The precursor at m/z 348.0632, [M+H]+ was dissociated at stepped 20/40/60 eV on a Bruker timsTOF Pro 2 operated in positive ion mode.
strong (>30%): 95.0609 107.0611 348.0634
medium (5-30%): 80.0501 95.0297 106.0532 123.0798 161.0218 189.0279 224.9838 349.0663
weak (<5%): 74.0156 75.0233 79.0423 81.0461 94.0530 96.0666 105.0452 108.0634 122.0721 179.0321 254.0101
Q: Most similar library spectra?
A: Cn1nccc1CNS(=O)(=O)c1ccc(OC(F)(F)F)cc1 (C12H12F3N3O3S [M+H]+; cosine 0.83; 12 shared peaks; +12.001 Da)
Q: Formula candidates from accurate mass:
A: C13H12F3N3O3S (+2.2 ppm), C18H18ClNS2 (-2.9 ppm), C12H14FN3O6S (-8.1 ppm), C8H10F5N7OS (-8.2 ppm); 111 CHNOPSFCl formulas within 10 ppm
Q: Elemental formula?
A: C13H12F3N3O3S
Q: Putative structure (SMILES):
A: O=S(=O)(c1ccc(OC(F)(F)F)cc1)N1CC(c2cc[nH]n2)C1
